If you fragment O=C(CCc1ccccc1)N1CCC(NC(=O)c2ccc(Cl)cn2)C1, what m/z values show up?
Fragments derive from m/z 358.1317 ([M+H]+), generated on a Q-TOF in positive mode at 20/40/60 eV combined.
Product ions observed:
strong (>30%): 226.0750 [C10H13ClN3O+] 358.1323 [C19H21ClN3O2+]
medium (5-30%): 91.0545 [C7H7+] 105.0703 [C8H9+] 111.9952 [C5H3ClN+] 139.9902 [C6H3ClNO+] 180.0328 [C8H7ClN3+] 209.0482 [C10H10ClN2O+]
CCS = 185.6
